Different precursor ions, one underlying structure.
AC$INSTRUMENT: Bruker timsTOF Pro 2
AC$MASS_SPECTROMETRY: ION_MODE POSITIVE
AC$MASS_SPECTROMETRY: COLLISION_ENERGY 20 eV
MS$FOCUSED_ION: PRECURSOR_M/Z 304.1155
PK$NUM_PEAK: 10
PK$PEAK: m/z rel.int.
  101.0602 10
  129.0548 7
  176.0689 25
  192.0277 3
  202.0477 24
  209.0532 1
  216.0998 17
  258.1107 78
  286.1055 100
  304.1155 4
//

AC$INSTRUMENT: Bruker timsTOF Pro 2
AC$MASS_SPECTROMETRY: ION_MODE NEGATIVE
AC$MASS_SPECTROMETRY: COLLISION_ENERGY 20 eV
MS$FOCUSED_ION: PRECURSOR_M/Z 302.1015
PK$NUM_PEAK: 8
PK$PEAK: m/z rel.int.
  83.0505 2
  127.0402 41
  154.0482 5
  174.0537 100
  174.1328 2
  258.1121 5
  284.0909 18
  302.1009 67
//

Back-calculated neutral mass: 303.1082 from 304.1155 as [M+H]+; 303.1088 from 302.1015 as [M-H]-.
Formula: C14H16F3NO3
Fragments: from the [M+H]+ precursor, 286.1055 C14H15F3NO2+; 258.1107 C13H15F3NO+; 216.0998 C11H13F3N+; 202.0477 C9H7F3NO+; 176.0689 C8H9F3N+
Name: 2,2-dimethyl-3-{[2-methyl-5-(trifluoromethyl)phenyl]carbamoyl}propanoic acid
Smiles: Cc1ccc(C(F)(F)F)cc1NC(=O)CC(C)(C)C(=O)O
